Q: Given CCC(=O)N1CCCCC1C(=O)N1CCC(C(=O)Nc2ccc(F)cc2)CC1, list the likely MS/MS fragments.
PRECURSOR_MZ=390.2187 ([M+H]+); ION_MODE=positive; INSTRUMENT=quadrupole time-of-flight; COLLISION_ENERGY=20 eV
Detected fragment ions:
over 30% at m/z 168.1031 223.1248 [C12H16FN2O+].
5 to 30% at m/z 140.1065 [C8H14NO+].
Ion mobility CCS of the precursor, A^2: 284.9
